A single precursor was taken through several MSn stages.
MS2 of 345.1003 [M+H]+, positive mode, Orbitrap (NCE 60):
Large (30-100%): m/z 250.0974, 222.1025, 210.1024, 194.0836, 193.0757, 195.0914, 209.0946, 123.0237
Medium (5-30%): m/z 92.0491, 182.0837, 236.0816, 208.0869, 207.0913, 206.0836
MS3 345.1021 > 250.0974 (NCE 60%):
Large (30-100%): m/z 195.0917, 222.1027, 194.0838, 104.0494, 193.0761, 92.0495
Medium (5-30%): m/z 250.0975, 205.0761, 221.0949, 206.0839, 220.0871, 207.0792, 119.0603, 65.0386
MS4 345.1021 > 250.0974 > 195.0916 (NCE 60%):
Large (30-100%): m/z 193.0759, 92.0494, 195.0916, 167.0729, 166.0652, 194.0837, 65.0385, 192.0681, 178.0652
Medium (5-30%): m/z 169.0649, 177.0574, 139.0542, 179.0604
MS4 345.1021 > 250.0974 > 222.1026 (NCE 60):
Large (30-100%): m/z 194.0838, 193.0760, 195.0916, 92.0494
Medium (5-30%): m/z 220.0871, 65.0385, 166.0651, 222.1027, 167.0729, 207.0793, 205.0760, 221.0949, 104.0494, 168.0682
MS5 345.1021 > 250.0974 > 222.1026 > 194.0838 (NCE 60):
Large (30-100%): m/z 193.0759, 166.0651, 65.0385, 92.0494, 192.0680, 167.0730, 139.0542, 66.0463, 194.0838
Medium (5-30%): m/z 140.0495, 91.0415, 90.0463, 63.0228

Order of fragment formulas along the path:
C16H17N4O3S+ -(CH5NO2S)-> C15H12N3O+ -(C2HNO)-> C13H11N2+
C16H17N4O3S+ -(CH5NO2S)-> C15H12N3O+ -(CO)-> C14H12N3+ -(CH2N)-> C13H10N2+
1. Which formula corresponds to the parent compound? C16H16N4O3S
2. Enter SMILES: CNS(=O)(=O)CC(=O)Nc1ccc(-n2ncc3ccccc32)cc1
